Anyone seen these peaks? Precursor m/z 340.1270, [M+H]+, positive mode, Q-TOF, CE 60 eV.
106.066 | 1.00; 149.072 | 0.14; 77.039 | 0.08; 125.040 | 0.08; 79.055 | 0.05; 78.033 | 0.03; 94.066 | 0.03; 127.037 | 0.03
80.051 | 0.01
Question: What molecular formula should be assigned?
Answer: C16H16F3N3O2
Question: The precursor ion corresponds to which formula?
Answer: C16H17F3N3O2+
Question: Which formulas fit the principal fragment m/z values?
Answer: 78.033 C5H4N+; 77.039 C6H5+
Question: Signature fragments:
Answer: 77.039 = phenyl
Question: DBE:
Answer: 9
Question: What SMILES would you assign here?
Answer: C(F)(F)Oc1cccc(F)c1CNC(=O)NCc1cnccc1C
